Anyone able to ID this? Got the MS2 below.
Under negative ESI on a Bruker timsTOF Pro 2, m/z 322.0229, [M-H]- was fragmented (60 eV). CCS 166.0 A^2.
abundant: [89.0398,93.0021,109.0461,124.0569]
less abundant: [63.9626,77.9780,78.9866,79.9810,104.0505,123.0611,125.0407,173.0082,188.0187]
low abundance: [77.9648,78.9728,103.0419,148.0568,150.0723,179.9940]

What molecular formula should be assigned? C11H14FNO5S2
What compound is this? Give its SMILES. c1c(F)cc(C)cc1S(=O)(=O)NC1CS(=O)(=O)CC1O
